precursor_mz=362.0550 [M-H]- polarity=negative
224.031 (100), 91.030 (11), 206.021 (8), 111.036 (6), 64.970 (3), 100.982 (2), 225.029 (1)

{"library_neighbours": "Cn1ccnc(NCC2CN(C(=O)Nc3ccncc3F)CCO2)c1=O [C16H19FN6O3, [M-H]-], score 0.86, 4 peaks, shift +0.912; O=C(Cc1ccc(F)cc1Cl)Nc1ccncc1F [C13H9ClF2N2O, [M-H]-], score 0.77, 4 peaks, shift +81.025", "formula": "C14H16ClF2N3O2S", "fragments": "206.021 C6H6F2N3OS-, 111.036 C5H4FN2-, 91.030 C5H3N2-", "smiles": "Cn1cc(C(F)F)c(CNS(=O)(=O)CCc2cccc(Cl)c2)n1", "instrument": "Bruker timsTOF Pro 2", "collision_energy": "stepped 20/40/60 eV", "ccs": "185.0"}
